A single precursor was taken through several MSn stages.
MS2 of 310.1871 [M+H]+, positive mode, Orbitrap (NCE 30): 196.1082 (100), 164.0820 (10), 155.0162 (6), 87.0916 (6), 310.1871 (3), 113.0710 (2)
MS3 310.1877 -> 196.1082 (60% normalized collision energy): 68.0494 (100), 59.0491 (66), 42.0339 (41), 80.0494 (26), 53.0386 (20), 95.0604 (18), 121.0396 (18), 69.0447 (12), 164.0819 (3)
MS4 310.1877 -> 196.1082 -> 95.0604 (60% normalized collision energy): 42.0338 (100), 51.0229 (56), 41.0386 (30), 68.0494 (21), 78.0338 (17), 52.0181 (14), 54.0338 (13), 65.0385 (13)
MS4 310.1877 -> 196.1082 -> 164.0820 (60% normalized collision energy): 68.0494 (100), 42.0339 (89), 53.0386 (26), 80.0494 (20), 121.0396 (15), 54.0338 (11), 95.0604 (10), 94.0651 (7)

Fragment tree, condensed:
C14H24N5O3+ -(C5H10N2O)-> C9H14N3O2+ -(C4H7NO2)-> C5H7N2+
C14H24N5O3+ -(C5H10N2O)-> C9H14N3O2+ -(CH4O)-> C8H10N3O+
What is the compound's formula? C14H23N5O3
Structure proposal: C(=O)(Nc1c(C)nn(CCOC)c1C)N1CCNC(=O)C1C
